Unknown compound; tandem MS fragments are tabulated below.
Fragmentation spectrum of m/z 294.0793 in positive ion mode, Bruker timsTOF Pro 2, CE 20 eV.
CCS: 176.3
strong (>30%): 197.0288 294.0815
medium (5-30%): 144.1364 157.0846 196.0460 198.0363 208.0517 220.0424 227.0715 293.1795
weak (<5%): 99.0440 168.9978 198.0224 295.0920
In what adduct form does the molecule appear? [M+H-H2O]+. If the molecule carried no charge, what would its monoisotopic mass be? 311.0827. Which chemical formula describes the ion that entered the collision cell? C14H16NO4S+. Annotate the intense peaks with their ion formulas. 220.0424 C11H10NO2S+; 197.0288 C9H9O3S+; 196.0460 C9H10NO2S+. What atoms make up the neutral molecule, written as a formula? C14H17NO5S. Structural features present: carboxylic acid; amide; sulfone; benzene ring. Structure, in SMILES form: CCS(=O)(=O)c1cccc(C(=O)NC2CC(C(=O)O)C2)c1.
